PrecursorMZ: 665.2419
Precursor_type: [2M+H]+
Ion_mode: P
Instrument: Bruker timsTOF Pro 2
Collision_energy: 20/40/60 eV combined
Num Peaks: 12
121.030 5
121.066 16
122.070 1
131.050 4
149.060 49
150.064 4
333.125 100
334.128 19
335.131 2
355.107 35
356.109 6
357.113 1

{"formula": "C17H17FN2O4", "smiles": "CCOc1ccccc1C(=O)Nc1ccc(F)c(NC(=O)OC)c1"}
